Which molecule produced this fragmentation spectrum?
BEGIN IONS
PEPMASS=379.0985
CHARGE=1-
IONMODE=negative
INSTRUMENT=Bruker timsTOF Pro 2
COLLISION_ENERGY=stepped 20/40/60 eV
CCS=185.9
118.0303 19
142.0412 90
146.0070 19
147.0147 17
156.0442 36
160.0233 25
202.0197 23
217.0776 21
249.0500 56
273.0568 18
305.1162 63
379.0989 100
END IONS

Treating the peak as [M-H]- leaves a neutral of 379.0985 + 1.0073 = 380.1058 Da.
164 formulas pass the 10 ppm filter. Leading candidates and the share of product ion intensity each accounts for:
C10H18ClFN10OS -0.1 ppm, 94%
C18H16N6O2S +0.6 ppm, 100%
C13H19F3N6S2 -1.8 ppm, 89%
C16H18FN4O4P +2.1 ppm, 100%
C15H17FN6O3S -2.4 ppm, 100%
Fragment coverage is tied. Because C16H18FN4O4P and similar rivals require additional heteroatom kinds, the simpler C18H16N6O2S is chosen (+0.6 ppm; RDBE 14).
Fragment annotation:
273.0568 C11H9N6OS-, loss of C7H6O
202.0197 C8H4N5S-, loss of C10H11NO2
160.0233 C9H6NS-, loss of C9H9N5O2
146.0070 C8H4NS-, loss of C10H11N5O2
118.0303 C7H4NO-, loss of C11H11N5OS
Here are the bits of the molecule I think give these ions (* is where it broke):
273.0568 *CNC(=O)CSc1nc2ccccc2c2nnnn12
202.0197 *Sc1nc2ccccc2c2nnnn12
118.0303 *NCc1ccccc1O*
These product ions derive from COc1ccccc1CNC(=O)CSc1nc2ccccc2c2nnnn12, molecular formula C18H16N6O2S.
